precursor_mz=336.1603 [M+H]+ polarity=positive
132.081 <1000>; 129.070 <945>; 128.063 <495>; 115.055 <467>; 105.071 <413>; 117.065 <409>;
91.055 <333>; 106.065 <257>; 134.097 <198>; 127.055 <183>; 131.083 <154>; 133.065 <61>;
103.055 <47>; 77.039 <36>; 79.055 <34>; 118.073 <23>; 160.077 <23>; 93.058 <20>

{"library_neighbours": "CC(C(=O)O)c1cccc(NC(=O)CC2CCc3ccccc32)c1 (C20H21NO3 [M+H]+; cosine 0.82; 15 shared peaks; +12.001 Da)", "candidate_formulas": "C8H20F3N7O4 (+0.4 ppm), C21H21NO3 (+2.6 ppm), C11H19F6N5 (-4.3 ppm); 43 CHNOPSFCl formulas within 10 ppm", "formula": "C21H21NO3", "groups": "carboxylic acid; amide; benzene ring", "smiles": "O=C(CC1(C(=O)O)Cc2ccccc2C1)Nc1ccc2c(c1)CCC2", "instrument": "Bruker timsTOF Pro 2", "collision_energy": "60 eV", "ccs": "182.8"}
